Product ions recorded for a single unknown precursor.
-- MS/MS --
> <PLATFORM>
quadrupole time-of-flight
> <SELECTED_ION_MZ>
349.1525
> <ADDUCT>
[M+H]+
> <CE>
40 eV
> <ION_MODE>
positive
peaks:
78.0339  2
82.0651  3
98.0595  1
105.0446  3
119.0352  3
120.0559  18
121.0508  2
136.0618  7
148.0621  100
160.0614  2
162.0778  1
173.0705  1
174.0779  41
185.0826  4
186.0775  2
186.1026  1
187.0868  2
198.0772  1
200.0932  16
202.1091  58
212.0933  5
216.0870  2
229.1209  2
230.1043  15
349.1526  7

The [M+H]+ assignment implies a neutral mass of 349.1525 - 1.0073 = 348.1452 Da.
We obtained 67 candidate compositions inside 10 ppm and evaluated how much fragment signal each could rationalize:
C19H19F3N2O +0.8 ppm, 100%
C17H16N8O +1.5 ppm, 100%
C16H20N4O5 +5.3 ppm, 100%
In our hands C17H16N8O and C16H20N4O5 covered the product ions equally; we went with C17H16N8O (+1.5 ppm, RDBE 14).
Breaking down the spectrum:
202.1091 C10H12N5+, loss of C7H5N3O
200.0932 C10H10N5+, loss of C7H7N3O
185.0826 C10H9N4+, loss of C7H8N4O
174.0779 C8H8N5+, loss of C9H9N3O
148.0621 C6H6N5+, loss of C11H11N3O
136.0618 C5H6N5+, loss of C12H11N3O; protonated adenine
120.0559 C6H6N3+, loss of C11H11N5O
105.0446 C6H5N2+, loss of C11H12N6O
82.0651 C5H8N+, loss of C12H9N7O
Candidate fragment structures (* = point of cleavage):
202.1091 *C1CCN(c2ncnc3nc[nH]c23)CC1
200.0932 *C1CCN(c2ncnc3nc[nH]c23)CC1
136.0618 *N(*)c1ncnc2nc[nH]c12
82.0651 *C1CCN(*)CC1
So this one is 6-{4-[3-(pyridin-2-yl)-1,2,4-oxadiazol-5-yl]piperidin-1-yl}-7H-purine, C17H16N8O, with SMILES c1ccc(-c2noc(C3CCN(c4ncnc5nc[nH]c45)CC3)n2)nc1.
